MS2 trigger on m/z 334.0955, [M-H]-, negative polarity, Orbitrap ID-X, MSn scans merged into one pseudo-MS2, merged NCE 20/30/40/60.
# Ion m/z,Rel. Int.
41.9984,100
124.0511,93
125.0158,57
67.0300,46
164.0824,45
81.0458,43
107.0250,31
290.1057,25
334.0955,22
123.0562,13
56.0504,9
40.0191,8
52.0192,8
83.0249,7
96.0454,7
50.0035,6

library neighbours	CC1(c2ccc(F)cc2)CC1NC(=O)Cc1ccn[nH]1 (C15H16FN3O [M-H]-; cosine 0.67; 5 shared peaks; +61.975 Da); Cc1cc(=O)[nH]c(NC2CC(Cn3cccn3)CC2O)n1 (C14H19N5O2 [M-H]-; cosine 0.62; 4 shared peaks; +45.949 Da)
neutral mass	335.1037
formula	C16H18ClN3O3
smiles	c1cc(C(=O)O)nn1CC(=O)NC(C)(C)Cc1ccccc1Cl
